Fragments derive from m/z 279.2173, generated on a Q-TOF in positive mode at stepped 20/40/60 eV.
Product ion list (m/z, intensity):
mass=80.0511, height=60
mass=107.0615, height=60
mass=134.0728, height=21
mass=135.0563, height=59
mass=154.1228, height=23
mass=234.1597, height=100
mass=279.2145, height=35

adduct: [M+H]+
neutral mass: 278.2107
fragments: 234.1597 C13H20N3O+, 154.1228 C9H16NO+, 135.0563 C7H7N2O+, 134.0728 C7H8N3+, 107.0615 C6H7N2+, 80.0511 C5H6N+
neutral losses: C2H7N (dimethylamine or ethylamine) to 234.1597
formula: C15H26N4O
groups: amide; tertiary amine; imidazole
smiles: CC(C)CC(CN(C)C)NC(=O)C1CC1c1c[nH]cn1
